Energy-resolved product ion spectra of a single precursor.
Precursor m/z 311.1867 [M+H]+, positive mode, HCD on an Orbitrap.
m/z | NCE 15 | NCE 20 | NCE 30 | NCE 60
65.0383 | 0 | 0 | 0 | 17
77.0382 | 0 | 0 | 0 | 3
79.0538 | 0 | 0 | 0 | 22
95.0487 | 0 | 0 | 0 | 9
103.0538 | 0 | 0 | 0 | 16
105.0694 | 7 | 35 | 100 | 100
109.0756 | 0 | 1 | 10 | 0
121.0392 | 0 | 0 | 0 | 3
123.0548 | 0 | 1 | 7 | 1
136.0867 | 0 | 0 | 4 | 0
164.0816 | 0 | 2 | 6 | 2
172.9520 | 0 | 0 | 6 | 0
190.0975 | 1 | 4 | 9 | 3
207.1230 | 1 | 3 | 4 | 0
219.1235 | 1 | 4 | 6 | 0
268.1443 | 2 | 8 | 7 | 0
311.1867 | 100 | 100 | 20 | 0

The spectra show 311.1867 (C18H23N4O+) as the strongest signal at low energy, with 105.0694 (C8H9+) taking its place at high energy.
{"fragments": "109.0756 C6H9N2+; 105.0694 C8H9+; 103.0538 C8H7+; 79.0538 C6H7+; 65.0383 C5H5+", "formula": "C18H22N4O", "smiles": "Cc1nnccc1C(=O)N1CCN(CCc2ccccc2)CC1"}
